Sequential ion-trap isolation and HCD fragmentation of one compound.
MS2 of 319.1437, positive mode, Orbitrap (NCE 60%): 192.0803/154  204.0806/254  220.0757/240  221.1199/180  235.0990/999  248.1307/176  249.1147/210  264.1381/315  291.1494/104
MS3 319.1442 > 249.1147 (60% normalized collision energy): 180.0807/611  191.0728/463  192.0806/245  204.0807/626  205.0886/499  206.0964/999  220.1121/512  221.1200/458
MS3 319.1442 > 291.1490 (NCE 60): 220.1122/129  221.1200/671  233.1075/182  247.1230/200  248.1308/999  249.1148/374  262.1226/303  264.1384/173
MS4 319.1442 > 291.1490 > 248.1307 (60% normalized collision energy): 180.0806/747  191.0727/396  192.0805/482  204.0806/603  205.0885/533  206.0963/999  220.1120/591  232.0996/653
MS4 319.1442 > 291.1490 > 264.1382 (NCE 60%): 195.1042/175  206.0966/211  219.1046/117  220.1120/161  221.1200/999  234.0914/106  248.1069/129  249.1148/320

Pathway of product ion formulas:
C20H19N2O2+ -(CO)-> C19H19N2O+ -(C2H3O)-> C17H16N2+
C20H19N2O2+ -(CO)-> C19H19N2O+ -(CHN)-> C18H18NO+
{"adduct": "[M+H]+", "formula": "C20H18N2O2", "smiles": "COc1cccc(-c2cc(C(=O)NC3CC3)c3ccccc3n2)c1"}
